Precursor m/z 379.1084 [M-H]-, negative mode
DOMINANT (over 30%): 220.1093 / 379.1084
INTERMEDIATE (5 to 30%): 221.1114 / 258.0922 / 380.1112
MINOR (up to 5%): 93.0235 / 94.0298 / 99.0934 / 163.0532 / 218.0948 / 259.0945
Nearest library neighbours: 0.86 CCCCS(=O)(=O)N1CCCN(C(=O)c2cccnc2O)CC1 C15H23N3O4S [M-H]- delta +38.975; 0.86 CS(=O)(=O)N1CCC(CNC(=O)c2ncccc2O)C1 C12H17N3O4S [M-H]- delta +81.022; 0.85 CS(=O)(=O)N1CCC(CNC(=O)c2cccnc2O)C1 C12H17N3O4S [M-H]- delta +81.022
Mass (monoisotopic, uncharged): 380.1154
What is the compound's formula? C16H20N4O5S
What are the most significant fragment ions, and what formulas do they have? 258.0922 C10H16N3O3S-, 220.1093 C11H14N3O2-, 218.0948 C11H12N3O2-, 163.0532 C5H11N2O2S-, 99.0934 C5H11N2-, 94.0298 C5H4NO-
Candidate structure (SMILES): Cc1noc(C)c1S(=O)(=O)N1CCCN(C(=O)c2ccc(O)nc2)CC1
Instrument: Bruker timsTOF Pro 2
CE: stepped 20/40/60 eV
Collision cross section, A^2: 190.5
